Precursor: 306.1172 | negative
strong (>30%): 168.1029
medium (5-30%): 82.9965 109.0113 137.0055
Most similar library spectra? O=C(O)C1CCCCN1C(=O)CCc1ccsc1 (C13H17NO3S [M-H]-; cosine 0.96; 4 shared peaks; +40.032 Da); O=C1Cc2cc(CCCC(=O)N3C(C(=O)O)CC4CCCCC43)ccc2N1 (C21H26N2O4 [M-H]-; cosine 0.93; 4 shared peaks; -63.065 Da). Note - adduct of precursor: [M-H]-. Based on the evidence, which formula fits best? C16H21NO3S. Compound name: 1-[3-(thiophen-3-yl)propanoyl]-octahydro-1H-indole-2-carboxylic acid. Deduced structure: O=C(O)C1CC2CCCCC2N1C(=O)CCc1ccsc1. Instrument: Bruker timsTOF Pro 2. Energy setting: 60 eV. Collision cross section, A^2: 175.0.
